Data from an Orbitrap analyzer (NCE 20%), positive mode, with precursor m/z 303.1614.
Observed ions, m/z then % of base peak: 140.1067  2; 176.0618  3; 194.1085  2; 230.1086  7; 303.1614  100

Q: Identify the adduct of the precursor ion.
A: [M+H]+
Q: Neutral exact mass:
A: 302.1543
Q: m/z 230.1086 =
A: C13H13FN3+
Q: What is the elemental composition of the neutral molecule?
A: C16H19FN4O
Q: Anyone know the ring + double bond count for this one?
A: 9
Q: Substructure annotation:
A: amide, benzene ring, piperidine, pyrimidine, aryl fluoride
Q: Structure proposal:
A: CC(=O)N(C)C1CCN(c2ncnc3cc(F)ccc23)CC1
